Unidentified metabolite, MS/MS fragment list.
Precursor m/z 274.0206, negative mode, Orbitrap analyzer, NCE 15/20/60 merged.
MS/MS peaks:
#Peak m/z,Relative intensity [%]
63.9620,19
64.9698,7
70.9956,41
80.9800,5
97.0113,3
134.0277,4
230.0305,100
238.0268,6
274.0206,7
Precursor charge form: [M-H]-. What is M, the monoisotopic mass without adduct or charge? 275.0286. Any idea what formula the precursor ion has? C10H12NO4S2-. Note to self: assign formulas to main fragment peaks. 230.0305 C9H12NO2S2-; 134.0277 C4H8NO2S-; 97.0113 C5H5S-; 80.9800 C4HS-; 64.9698 HO2S-; 63.9620 O2S-. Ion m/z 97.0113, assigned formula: C5H5S-. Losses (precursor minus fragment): CO2 (carbon dioxide) to 230.0305. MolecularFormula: C10H13NO4S2. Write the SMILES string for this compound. Cc1cc(S(=O)(=O)N2CCCC2)sc1C(=O)O.
